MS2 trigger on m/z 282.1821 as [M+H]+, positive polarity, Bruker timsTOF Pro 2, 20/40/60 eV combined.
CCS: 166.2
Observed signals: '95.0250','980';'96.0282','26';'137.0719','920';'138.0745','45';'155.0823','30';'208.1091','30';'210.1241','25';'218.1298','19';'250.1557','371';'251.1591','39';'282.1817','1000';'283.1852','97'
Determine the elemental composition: C14H23N3O3. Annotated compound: 4-[(2S,4R)-4-methoxy-2-(methoxymethyl)pyrrolidine-1-carbonyl]-1-(propan-2-yl)-1H-imidazole. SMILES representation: COCC1CC(OC)CN1C(=O)c1cn(C(C)C)cn1.
